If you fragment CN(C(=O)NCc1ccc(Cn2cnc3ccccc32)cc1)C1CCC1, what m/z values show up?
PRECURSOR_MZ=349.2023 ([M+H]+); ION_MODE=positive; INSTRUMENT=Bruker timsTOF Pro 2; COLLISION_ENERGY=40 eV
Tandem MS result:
strong (>30%): 86.0966 112.0761 119.0731 174.1285
medium (5-30%): 84.0809 91.0543 118.0651 119.0605 120.0804 132.0815 142.0778 146.0607 157.1016 177.1027 231.1495
weak (<5%): 145.0897 176.0941
